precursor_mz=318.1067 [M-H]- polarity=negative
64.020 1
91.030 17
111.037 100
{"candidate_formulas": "C13H16F3N3O3 (-1.3 ppm), C16H15F2N3O2 (+2.3 ppm), C12H22N3O3PS (+6.4 ppm), C11H18FN5O3S (+8.0 ppm); 50 CHNOPSFCl formulas within 10 ppm", "formula": "C16H15F2N3O2", "smiles": "N(C(=O)NC1CCCOc2cc(F)ccc21)c1ccncc1F", "instrument": "Bruker timsTOF Pro 2", "collision_energy": "60 eV", "ccs": "175.8"}
